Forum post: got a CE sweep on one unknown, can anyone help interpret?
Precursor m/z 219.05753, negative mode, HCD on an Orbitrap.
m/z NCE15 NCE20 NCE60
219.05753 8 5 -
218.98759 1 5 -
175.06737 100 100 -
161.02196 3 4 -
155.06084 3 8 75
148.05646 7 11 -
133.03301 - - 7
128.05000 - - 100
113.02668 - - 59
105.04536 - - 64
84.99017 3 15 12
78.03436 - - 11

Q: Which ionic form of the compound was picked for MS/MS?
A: [M-H]-
Q: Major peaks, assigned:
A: 175.06737 C10H8FN2-, 155.06084 C10H7N2-
Q: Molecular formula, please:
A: C11H9FN2O2
Q: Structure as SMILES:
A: Cn1cc(-c2ccc(F)c(C(=O)O)c2)cn1
